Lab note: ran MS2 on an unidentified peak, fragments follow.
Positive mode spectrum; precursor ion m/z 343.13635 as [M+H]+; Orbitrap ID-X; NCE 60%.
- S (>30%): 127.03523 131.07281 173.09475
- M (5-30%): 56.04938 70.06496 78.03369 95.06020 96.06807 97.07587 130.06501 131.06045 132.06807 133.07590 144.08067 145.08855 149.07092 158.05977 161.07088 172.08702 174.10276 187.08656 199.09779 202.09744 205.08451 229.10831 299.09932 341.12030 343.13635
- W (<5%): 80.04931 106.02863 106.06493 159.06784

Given [M+H]+, one obtains M = 343.13635 - 1.0073 = 342.1291 Da.
Mass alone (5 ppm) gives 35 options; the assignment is C18H16F2N4O, error -0.4 ppm, RDBE 12.
Subformula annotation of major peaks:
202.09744 C11H12N3O+, loss of C7H5F2N
199.09779 C11H11N4+, loss of C7H6F2O
173.09475 C10H11N3+, loss of C8H6F2NO
127.03523 C7H5F2+, loss of C11H12N4O
78.03369 C5H4N+, loss of C13H13F2N3O
Substructure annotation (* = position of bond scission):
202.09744 *C(=O)c1ccc(-n2nc(C)cc2C)nc1
173.09475 *c1ccc(-n2nc(C)cc2C)nc1
127.03523 *Cc1cc(F)cc(F)c1
78.03369 *c1ccc(*)nc1
Top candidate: N-[(3,5-DIFLUOROPHENYL)METHYL]-6-(3,5-DIMETHYL-1H-PYRAZOL-1-YL)PYRIDINE-3-CARBOXAMIDE, C18H16F2N4O, SMILES Cc1cc(C)nn1-c1ccc(C(=O)NCc2cc(F)cc(F)c2)cn1
